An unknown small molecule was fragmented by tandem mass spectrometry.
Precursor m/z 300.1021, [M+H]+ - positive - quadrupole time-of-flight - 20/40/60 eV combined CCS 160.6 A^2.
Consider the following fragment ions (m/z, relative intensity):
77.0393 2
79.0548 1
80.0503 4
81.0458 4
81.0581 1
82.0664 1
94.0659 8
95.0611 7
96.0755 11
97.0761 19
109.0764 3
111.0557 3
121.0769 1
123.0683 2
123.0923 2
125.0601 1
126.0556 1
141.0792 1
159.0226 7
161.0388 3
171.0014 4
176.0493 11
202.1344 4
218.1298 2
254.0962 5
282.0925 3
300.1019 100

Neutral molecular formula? C12H17N3O4S. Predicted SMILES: Cc1cnn(C)c1S(=O)(=O)N1CC2(C)CC1(C(=O)O)C2. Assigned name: 2-[(1,4-dimethyl-1H-pyrazol-5-yl)sulfonyl]-4-methyl-2-azabicyclo[2.1.1]hexane-1-carboxylic acid.
